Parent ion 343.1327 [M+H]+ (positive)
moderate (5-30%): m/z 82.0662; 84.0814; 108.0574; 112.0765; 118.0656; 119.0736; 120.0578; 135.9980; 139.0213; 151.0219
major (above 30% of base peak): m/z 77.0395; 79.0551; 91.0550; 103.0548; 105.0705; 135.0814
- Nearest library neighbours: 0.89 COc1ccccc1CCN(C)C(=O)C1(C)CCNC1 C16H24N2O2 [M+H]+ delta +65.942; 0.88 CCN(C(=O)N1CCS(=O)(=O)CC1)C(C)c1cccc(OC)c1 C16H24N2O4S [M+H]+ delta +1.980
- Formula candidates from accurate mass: C15H22N2O5S (+1.4 ppm), C21H17F3O (+6.6 ppm), C17H20F2O5 (-7.2 ppm); 75 CHNOPSFCl formulas within 10 ppm
- State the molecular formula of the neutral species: C15H22N2O5S
- Write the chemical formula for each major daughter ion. 135.0814 C9H11O+, 120.0578 C8H8O+, 105.0705 C8H9+, 103.0548 C8H7+, 91.0550 C7H7+, 84.0814 C5H10N+, 79.0551 C6H7+, 77.0395 C6H5+
- Identify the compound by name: 1-{[2-(3-methoxyphenyl)ethyl]sulfamoyl}piperidine-4-carboxylic acid
- Structure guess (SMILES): N1(S(=O)(=O)NCCc2cccc(OC)c2)CCC(C(=O)O)CC1
- Which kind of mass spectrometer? Bruker timsTOF Pro 2
- Collision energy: 60 eV
- Collision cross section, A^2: 168.2
